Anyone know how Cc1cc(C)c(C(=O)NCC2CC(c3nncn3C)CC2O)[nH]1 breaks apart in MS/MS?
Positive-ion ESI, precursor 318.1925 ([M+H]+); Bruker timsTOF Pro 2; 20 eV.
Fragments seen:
m/z: 96.0816; 122.0607; 162.1028; 179.1297; 180.1141; 197.1405; 205.1092; 223.1199; 300.1826; 318.1930
I: 3.5; 20.5; 3.4; 19.8; 2.7; 100.0; 3.4; 25.9; 3.0; 29.7
ion: C6H10N+; C7H8NO+; C9H12N3+; C9H15N4+; C9H14N3O+; C9H17N4O+; C10H13N4O+; C10H15N4O2+; C16H22N5O+; C16H24N5O2+
Ion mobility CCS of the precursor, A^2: 178.4
